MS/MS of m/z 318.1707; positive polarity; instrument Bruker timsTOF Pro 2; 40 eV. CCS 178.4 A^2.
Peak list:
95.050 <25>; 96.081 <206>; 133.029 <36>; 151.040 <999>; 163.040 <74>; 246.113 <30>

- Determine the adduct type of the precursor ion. [M+H]+
- Which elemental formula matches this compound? C18H23NO4
- Resolved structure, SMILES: c1c(OC)ccc(C(=O)N2CC(O)C3(CC3)C2)c1OCC1CC1
